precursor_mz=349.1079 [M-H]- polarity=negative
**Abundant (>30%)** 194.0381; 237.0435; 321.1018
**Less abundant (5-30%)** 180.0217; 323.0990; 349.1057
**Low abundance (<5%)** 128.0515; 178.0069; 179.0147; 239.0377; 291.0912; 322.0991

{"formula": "C16H19ClN4O3", "smiles": "COc1cc(-c2cn(CC(=O)NC3CCOCC3)nn2)ccc1Cl", "instrument": "Bruker timsTOF Pro 2", "collision_energy": "20 eV", "ccs": "191.6"}
